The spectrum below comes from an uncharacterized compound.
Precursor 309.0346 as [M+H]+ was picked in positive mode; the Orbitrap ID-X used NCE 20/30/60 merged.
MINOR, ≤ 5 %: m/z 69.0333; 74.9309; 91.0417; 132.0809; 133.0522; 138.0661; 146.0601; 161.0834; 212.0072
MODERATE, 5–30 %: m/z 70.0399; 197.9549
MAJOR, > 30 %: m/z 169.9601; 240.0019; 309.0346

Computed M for [M+H]+: 309.0346 - 1.0073 = 308.0273
Elemental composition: C12H13BrN4O, +0.2 ppm, RDBE 8.
Assigned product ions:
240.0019 C10H11BrNO+, loss of C2H3N3
212.0072 C9H11BrN+, loss of C3H3N3O
197.9549 C7H5BrNO+, loss of C5H9N3
169.9601 C6H5BrN+, loss of C6H9N3O
146.0601 C9H8NO+, loss of C3H6BrN3
91.0417 C6H5N+, loss of C6H9BrN3O
70.0399 C2H4N3+, loss of C10H10BrNO
Taken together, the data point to n1(CC(C)C(=O)Nc2ccc(Br)cc2)cncn1 (C12H13BrN4O).
